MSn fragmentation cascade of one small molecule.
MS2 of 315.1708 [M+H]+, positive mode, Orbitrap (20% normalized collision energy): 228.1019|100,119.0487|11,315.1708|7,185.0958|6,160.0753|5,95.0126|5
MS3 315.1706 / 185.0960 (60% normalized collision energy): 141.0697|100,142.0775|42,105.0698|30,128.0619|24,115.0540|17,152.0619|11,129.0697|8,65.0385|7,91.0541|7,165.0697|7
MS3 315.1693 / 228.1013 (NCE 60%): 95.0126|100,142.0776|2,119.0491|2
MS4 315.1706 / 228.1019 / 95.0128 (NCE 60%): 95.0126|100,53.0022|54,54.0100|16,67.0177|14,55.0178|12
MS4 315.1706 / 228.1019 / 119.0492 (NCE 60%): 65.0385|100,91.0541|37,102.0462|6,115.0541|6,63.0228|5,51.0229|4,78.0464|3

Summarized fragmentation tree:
C18H23N2O3+, minus C5H10N2O2 gives C13H13O+
C18H23N2O3+, minus C4H9NO gives C14H14NO2+, minus C9H11N gives C5H3O2+
Q: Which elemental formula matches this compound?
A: C18H22N2O3
Q: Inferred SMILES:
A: Cc1ccc(C(CNC(=O)c2ccco2)N2CCOCC2)cc1
Q: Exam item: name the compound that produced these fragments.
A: N-(2-morpholino-2-(p-tolyl)ethyl)furan-2-carboxamide
